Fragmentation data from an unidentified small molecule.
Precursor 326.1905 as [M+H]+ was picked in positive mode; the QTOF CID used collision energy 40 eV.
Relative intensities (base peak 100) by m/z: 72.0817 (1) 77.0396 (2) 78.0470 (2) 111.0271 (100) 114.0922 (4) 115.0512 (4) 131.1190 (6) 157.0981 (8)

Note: [M+H]+ assumed; M = 326.1905 - 1.0073 = 325.1832 Da.
We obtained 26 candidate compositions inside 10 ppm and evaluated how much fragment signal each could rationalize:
C16H27N3O2S +2.5 ppm, 100%
C9H24FN9OS +7.3 ppm, 89%
C21H27NS -9.8 ppm, 83%
Discriminating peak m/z 115.0512: C16H27N3O2S explains as C4H7N2O2+; C9H24FN9OS has no candidate.
Assigned: C16H27N3O2S; ppm error +2.5; rings + double bonds 5.
My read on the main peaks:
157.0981 C7H13N2O2+, loss of C9H15NS
131.1190 C6H15N2O+, loss of C10H13NOS
115.0512 C4H7N2O2+, loss of C12H21NS
114.0922 C6H12NO+, loss of C10H16N2OS
111.0271 C6H7S+, loss of C10H21N3O2
Matched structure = 3-({[(5-methylthiophen-2-yl)methyl](propan-2-yl)carbamoyl}amino)-N-(propan-2-yl)propanamide, C16H27N3O2S, Cc1ccc(CN(C(=O)NCCC(=O)NC(C)C)C(C)C)s1
